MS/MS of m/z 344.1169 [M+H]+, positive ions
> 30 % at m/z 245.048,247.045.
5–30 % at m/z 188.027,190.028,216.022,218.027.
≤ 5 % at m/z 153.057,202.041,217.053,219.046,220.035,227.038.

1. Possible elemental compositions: C15H21NO6S (+1.9 ppm), C18H18ClN3O2 (+2.5 ppm), C9H19F5N3O3P (+3.5 ppm), C10H22ClN5O4S (+4.4 ppm), C8H13F4N9O2 (-9.4 ppm); 68 CHNOPSFCl formulas within 10 ppm
2. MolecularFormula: C18H18ClN3O2
3. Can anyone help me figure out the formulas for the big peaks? 245.048 C13H10ClN2O+, 217.053 C12H10ClN2+, 216.022 C12H7ClNO+, 188.027 C11H7ClN+
4. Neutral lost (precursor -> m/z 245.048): C5H9NO
5. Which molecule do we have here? 2-{[5-(4-chlorophenyl)pyridin-3-yl]formamido}-N-(cyclopropylmethyl)acetamide
6. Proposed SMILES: O=C(CNC(=O)c1cncc(-c2ccc(Cl)cc2)c1)NCC1CC1
7. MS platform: Bruker timsTOF Pro 2
8. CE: 40 eV
9. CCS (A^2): 197.3
